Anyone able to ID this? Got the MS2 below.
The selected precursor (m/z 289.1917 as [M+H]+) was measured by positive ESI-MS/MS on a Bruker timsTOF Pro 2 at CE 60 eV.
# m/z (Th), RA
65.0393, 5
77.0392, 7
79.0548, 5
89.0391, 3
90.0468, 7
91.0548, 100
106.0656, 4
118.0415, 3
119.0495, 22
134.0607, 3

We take [M+H]+, so the intact neutral weighs 289.1917 - 1.0073 = 288.1844 Da.
Searched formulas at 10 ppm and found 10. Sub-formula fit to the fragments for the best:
C10H24N8S -0.1 ppm, 81%
C17H24N2O2 +2.2 ppm, 100%
C15H29O3P -3.5 ppm, 6%
C12H25ClN6 +5.2 ppm, 24%
C10H21FN8O +7.6 ppm, 83%
Best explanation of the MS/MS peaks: C17H24N2O2 (+2.2 ppm, RDBE 7).
Reading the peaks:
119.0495 C8H7O+, loss of C9H18N2O
106.0656 C7H8N+, loss of C10H17NO2
91.0548 C7H7+, loss of C10H18N2O2; benzyl/tropylium
90.0468 C7H6+, loss of C10H19N2O2
79.0548 C6H7+, loss of C11H18N2O2
77.0392 C6H5+, loss of C11H20N2O2; phenyl
65.0393 C5H5+, loss of C12H20N2O2
Each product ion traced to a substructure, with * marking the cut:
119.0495 *Cc1cccc(C(*)=O)c1
106.0656 *NCc1cccc(*)c1
91.0548 *Cc1cccc(*)c1
90.0468 *Cc1cccc(*)c1
Our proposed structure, C1CC2OC1CC2NCc1cccc(C(=O)NCCC)c1, matches the formula C17H24N2O2.
